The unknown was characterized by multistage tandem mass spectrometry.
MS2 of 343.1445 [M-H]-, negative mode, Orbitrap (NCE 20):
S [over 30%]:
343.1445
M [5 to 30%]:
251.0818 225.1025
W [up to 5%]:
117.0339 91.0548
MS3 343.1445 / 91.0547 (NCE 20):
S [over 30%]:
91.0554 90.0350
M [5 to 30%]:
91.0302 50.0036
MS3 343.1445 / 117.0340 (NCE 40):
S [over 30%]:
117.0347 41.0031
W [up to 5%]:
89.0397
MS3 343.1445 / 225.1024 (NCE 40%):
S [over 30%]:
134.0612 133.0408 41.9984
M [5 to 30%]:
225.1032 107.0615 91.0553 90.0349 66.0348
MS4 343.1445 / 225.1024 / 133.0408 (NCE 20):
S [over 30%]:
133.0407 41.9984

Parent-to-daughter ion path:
C22H19N2O2-, minus C15H12N2O2 gives C7H7-
C22H19N2O2-, minus C14H14N2O gives C8H5O-
C22H19N2O2-, minus C8H6O gives C14H13N2O-, minus C7H8 gives C7H5N2O-
FORMULA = C22H20N2O2
SMILES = Cc1ccccc1C(=O)Nc1cccc(NC(=O)Cc2ccccc2)c1
NAME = 2-methyl-N-{3-[(phenylacetyl)amino]phenyl}benzamide
